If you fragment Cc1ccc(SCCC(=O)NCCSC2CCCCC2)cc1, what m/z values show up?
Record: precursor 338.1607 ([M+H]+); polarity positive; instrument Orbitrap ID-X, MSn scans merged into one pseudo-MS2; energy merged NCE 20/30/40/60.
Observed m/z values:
M/Z RelativeIntensity Annotation
222.0949 100 C12H16NOS+
143.0889 90 C8H15S+
61.0105 66 C2H5S+
137.0419 59 C8H9S+
55.0541 48 C4H7+
98.0599 47 C5H8NO+
83.0854 44 C6H11+
44.9793 39 CHS+
256.0827 36 C12H18NOS2+
179.0526 35 C10H11OS+
123.0262 32 C7H7S+
55.0178 18 C3H3O+
338.1596 16 C18H28NOS2+
151.0576 14 C9H11S+
78.0371 13 C2H8NS+
91.0541 8 C7H7+
